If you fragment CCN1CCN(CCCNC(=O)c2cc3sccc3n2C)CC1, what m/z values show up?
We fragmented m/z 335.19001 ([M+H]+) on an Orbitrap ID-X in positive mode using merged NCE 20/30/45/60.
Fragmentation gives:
72.08046=2% = C4H10N+, 98.09622=2% = C6H12N+, 136.02134=6% = C7H6NS+,
138.03695=3% = C7H8NS+, 164.01631=100% = C8H6NOS+, 172.08680=3%,
198.16000=40% = C10H20N3O+, 221.07434=47% = C11H13N2OS+, 335.18965=71% = C17H27N4OS+
